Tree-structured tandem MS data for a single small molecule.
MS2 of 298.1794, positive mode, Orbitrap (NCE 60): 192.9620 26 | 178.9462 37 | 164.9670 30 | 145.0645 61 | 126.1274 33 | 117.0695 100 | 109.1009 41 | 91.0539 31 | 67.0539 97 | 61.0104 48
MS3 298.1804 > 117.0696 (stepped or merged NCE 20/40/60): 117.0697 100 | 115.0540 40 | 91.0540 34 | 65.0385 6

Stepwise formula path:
C19H24NO2+ -(C10H15NO2)-> C9H9+
Adduct	[M+H-H2O]+
Formula	C19H25NO3
Class	Phenylpropanoic acids
Smiles	O=C(O)C(CC(=O)N1CC2CCCCC2C1)Cc1ccccc1
Name	Mitiglinide
